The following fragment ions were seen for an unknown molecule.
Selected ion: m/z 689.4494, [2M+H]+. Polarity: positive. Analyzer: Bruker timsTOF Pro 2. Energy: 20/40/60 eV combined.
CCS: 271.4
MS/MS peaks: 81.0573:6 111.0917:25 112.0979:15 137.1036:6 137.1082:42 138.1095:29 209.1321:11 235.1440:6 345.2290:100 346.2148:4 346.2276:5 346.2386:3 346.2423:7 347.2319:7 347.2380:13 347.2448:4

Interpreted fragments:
345.2290 C19H29N4O2+; 137.1082 C8H13N2+; 111.0917 C6H11N2+
State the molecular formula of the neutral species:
C19H28N4O2
Proposed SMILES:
Cc1cccc(OC(C)CNC(=O)NC(C)c2c(C)nn(C)c2C)c1
